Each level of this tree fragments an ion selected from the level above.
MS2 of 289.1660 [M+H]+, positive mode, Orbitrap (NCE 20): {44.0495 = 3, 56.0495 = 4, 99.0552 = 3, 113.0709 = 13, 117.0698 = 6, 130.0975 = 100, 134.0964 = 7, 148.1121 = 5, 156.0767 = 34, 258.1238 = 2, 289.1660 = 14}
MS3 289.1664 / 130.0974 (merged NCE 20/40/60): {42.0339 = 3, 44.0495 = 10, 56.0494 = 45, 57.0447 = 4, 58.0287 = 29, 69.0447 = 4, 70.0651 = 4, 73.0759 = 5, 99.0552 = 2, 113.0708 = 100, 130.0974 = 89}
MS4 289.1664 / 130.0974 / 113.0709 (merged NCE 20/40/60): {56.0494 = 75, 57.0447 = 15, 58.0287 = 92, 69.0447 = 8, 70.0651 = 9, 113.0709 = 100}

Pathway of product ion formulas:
C15H21N4O2+, minus C10H9NO gives C5H12N3O+, minus H3N gives C5H9N2O+
FORMULA	C15H20N4O2
SMILES	CNC(=O)NC1CN(C(=O)NC2CC2c2ccccc2)C1
